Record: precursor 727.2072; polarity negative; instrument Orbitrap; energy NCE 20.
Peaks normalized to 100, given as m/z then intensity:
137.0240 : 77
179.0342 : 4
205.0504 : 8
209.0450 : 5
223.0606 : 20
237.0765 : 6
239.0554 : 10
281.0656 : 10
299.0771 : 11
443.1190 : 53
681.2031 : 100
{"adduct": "[M+HCOO]-", "neutral_mass": "682.2109", "formula": "C31H38O17", "neutral_losses": "CH2O2 (formic acid from the adduct) to 681.2031", "name": "Tenuifoliside A", "smiles": "COc1cc(C=CC(=O)OC2C(O)C(CO)OC2(CO)OC2OC(COC(=O)c3ccc(O)cc3)C(O)C(O)C2O)cc(OC)c1OC", "main_genus": "Polygala"}
